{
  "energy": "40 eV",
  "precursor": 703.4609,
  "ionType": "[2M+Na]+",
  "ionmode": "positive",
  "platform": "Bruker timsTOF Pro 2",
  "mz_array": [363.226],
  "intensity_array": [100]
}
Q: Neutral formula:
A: C18H32N2O4
Q: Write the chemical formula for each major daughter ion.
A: 363.226 C18H32N2NaO4+
Q: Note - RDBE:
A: 4
